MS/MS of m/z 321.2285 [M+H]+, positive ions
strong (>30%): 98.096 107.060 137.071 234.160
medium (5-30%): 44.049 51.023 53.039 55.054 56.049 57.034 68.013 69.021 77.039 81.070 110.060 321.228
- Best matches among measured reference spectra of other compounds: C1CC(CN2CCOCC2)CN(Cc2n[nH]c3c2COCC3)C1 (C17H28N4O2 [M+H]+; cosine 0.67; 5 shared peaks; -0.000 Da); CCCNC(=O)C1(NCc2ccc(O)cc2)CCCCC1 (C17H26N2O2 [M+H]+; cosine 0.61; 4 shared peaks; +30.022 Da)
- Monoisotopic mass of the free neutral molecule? 320.2212
- Formula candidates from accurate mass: C17H28N4O2 (0.0 ppm), C10H28N10S (-2.1 ppm), C10H25FN10O (+4.8 ppm); 7 CHNOPSFCl formulas within 5 ppm
- Give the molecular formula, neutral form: C17H28N4O2
- Losses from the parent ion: C4H9NO (morpholine) to 234.160
- Substance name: 4-{[1-({1H,4H,6H,7H-pyrano[4,3-c]pyrazol-3-yl}methyl)piperidin-2-yl]methyl}morpholine
- Give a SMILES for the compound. C1CCN(Cc2n[nH]c3c2COCC3)C(CN2CCOCC2)C1
- Which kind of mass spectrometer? Orbitrap ID-X, MSn scans merged into one pseudo-MS2
- Which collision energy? stepped or merged NCE 20/30/40/60
